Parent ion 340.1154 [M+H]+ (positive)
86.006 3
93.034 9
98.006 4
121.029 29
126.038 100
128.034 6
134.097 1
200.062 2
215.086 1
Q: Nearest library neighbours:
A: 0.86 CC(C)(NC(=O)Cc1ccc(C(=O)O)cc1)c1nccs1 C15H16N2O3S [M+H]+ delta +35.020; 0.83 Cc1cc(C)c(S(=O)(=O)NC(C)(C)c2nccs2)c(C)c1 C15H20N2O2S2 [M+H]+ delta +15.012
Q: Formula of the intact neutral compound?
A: C15H21N3O2S2
Q: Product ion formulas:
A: 126.038 C6H8NS+, 86.006 C3H4NS+
Q: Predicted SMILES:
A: Cc1ccc(S(=O)(=O)NC(C)(C)c2nccs2)cc1N(C)C
Q: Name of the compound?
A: 3-(dimethylamino)-4-methyl-N-[2-(1,3-thiazol-2-yl)propan-2-yl]benzene-1-sulfonamide
Q: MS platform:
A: Bruker timsTOF Pro 2
Q: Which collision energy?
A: 40 eV
Q: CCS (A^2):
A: 180.2
